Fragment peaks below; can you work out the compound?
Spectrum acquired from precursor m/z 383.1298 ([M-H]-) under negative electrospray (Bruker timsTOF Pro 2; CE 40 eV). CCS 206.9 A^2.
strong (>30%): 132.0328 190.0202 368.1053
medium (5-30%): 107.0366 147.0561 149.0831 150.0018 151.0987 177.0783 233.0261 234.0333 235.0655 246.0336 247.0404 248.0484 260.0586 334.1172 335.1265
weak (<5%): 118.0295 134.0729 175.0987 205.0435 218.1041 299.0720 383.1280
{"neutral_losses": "CH3 (a methyl radical) to 368.1053", "formula": "C18H20N6O2S", "smiles": "COc1ccc(Nc2nc(C(=O)N3CCCCC3c3nc[nH]n3)cs2)cc1"}
